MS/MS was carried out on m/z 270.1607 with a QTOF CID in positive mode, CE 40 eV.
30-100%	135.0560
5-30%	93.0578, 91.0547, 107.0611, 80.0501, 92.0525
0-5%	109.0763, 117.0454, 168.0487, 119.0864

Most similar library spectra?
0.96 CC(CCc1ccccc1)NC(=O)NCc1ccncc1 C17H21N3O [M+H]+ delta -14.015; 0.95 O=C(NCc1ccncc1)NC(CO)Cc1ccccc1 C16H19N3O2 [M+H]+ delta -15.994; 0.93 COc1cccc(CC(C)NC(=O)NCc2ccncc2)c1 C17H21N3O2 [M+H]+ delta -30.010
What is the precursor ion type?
[M+H]+
Formula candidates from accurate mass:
C8H21ClFN7 (+1.2 ppm), C13H20FN3O2 (-2.0 ppm), C16H19N3O (+2.3 ppm), C15H24ClNO (-4.5 ppm), C12H25ClFNO2 (-8.8 ppm); 11 CHNOPSFCl formulas within 10 ppm
Neutral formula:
C16H19N3O
Assign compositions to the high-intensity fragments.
135.0560 C7H7N2O+; 107.0611 C6H7N2+; 93.0578 C6H7N+; 91.0547 C7H7+; 80.0501 C5H6N+
Do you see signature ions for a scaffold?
91.0547 = benzyl/tropylium
Identify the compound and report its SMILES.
O=C(NCCCc1ccccc1)NCc1ccncc1
